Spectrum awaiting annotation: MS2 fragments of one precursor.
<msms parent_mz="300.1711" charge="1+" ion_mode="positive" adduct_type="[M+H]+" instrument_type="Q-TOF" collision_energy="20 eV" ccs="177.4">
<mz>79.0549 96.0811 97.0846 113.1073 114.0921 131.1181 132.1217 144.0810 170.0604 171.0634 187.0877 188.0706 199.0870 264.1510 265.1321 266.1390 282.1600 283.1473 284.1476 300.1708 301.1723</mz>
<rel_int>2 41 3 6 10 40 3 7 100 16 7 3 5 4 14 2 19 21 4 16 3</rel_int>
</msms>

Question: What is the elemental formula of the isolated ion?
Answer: C17H22N3O2+
Question: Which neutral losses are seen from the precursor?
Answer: H3N (ammonia) to 283.1473, H2O (water) to 282.1600
Question: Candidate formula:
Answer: C17H21N3O2
Question: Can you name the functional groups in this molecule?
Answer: amide, alcohol, primary amine, benzene ring
Question: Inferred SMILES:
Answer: NC1CC(O)C(CNC(=O)c2ccc(-c3ccccc3)[nH]2)C1
